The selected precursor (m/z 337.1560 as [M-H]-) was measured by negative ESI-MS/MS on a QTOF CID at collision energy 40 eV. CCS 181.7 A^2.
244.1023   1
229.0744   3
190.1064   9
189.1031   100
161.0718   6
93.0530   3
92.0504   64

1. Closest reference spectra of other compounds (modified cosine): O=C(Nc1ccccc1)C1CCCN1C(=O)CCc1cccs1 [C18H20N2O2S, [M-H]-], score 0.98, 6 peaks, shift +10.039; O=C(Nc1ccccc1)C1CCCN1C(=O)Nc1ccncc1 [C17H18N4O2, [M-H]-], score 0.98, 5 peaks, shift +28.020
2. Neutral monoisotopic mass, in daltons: 338.1630
3. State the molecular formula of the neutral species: C20H22N2O3
4. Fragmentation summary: 189.1031 C11H13N2O-; 161.0718 C9H9N2O-; 92.0504 C6H6N-
5. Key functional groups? amide, methoxy, benzene ring, pyrrolidine
6. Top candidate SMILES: COc1cccc(CC(=O)N2CCCC2C(=O)Nc2ccccc2)c1
